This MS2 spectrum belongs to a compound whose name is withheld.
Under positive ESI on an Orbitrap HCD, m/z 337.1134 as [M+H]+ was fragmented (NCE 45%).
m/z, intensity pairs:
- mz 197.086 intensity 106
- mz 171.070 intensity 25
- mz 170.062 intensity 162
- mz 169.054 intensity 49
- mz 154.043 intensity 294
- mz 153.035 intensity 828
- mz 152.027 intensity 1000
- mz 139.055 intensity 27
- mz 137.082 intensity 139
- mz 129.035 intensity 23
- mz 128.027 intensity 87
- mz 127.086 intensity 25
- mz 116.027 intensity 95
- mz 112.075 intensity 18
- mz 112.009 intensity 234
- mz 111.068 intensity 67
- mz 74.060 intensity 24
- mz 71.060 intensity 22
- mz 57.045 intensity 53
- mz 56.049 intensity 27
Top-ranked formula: C15H17FN4O2S. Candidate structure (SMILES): Cc1nnc(N2CC(NC(=O)C(C)Oc3ccccc3F)C2)s1.
